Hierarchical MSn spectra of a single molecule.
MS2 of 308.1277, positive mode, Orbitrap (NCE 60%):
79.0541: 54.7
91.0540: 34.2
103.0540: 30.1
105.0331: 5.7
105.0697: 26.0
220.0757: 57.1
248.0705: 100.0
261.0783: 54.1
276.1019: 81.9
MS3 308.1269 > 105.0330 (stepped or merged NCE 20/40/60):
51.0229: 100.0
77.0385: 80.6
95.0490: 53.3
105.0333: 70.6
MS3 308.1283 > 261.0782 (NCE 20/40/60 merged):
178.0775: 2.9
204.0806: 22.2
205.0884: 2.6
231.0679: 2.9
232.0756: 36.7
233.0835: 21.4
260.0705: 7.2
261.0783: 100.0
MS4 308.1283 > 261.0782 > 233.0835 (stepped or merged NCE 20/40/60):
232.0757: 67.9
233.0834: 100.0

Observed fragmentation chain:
C19H18NO3+ -(C2H7O)-> C17H11NO2+ -(CO)-> C16H11NO+
ADDUCT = [M+H]+
FORMULA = C19H17NO3
SMILES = CCc1ccc(-n2cc(C(=O)OC)c3ccccc3c2=O)cc1
